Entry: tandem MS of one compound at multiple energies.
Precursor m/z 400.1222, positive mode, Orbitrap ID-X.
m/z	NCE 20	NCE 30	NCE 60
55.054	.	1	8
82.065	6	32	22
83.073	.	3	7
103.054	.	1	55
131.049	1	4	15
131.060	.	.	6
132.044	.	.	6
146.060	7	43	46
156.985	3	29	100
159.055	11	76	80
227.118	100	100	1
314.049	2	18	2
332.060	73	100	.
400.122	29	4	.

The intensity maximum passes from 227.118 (C14H15N2O+) at low energy to 156.985 (C7H3ClFO+) at high energy.
- which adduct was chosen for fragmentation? [M+H]+
- Which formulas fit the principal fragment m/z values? 332.060 C16H12ClFN3O2+; 314.049 C16H10ClFN3O+; 227.118 C14H15N2O+; 159.055 C9H7N2O+; 156.985 C7H3ClFO+
- Formula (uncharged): C21H19ClFN3O2
- Top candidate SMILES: c1ccc2c(=O)n(C3CCCC3)nc(CNC(=O)c3c(F)cccc3Cl)c2c1
